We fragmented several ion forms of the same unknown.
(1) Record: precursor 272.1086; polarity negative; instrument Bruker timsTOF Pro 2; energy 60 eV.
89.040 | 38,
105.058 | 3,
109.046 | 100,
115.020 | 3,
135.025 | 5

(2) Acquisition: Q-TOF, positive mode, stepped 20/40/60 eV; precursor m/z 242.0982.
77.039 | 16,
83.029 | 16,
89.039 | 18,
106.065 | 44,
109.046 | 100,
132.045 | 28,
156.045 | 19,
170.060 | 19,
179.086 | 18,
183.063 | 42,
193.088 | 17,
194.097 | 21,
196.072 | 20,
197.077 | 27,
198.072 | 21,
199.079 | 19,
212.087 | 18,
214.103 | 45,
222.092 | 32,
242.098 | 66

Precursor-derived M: 273.1159 from 272.1086 as [M-H]-; 273.1171 from 242.0982 as [M+H-CH3OH]+.
Which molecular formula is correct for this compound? C16H16FNO2. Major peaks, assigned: from the [M+H-CH3OH]+ precursor, 222.092 C15H12NO+; 214.103 C14H13FN+; 132.045 C8H6NO+; 109.046 C7H6F+; 106.065 C7H8N+. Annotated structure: c1ccc(CC(=O)Nc2cccc(COC)c2)cc1F.
